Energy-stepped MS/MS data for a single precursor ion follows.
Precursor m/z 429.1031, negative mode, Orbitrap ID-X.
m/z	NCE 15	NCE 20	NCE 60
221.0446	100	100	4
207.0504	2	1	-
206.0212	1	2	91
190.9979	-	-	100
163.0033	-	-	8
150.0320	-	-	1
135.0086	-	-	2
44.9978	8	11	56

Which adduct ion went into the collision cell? [M+HCOO]-. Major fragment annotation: 221.0446 C11H9O5-; 206.0212 C10H6O5-; 44.9978 CHO2-. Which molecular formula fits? C17H20O10. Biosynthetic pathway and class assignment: Shikimates and Phenylpropanoids > Coumarins. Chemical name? Calycanthoside. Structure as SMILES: c1(OC2OC(CO)C(O)C(O)C2O)c(OC)cc2ccc(=O)oc2c1OC. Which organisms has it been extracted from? Eleutherococcus senticosus, Salsola laricifolia, Artemisia minor.
